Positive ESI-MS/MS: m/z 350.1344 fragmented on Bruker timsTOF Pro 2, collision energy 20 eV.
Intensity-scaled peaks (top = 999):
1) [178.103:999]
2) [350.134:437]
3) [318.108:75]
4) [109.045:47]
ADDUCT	[M+H]+
FORMULA	C17H20FN3O2S
PRECURSOR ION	C17H21FN3O2S+
FRAGMENTS	318.108 C16H17FN3OS+, 178.103 C11H13FN+, 109.045 C7H6F+
NEUTRAL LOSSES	CH4O (methanol) to 318.108
DIAGNOSTIC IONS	109.045 = fluorobenzyl
GROUPS	amide, methoxy, tertiary amine, benzene ring, pyrrolidine, thiazole, aryl fluoride
SMILES	c1cc(CN2CCCC2C(=O)Nc2nc(COC)cs2)ccc1F
